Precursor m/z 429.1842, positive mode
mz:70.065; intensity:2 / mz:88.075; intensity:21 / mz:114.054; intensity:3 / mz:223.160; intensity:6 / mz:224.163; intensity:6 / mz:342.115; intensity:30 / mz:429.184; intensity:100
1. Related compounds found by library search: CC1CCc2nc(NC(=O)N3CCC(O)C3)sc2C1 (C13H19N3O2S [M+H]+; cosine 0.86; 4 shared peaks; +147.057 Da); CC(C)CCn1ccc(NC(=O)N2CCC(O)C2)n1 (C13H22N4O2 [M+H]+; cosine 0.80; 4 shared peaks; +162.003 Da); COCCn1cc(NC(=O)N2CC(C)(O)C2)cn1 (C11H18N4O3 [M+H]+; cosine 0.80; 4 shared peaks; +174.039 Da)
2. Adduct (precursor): [M+H]+
3. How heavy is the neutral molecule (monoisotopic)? 428.1772
4. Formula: C21H22F2N6O2
5. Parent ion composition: C21H23F2N6O2+
6. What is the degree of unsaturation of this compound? 13
7. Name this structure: Larotrectinib
8. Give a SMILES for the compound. O=C(Nc1cnn2ccc(N3CCCC3c3cc(F)ccc3F)nc12)N1CCC(O)C1
9. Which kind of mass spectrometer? Orbitrap ID-X
10. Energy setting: NCE 20
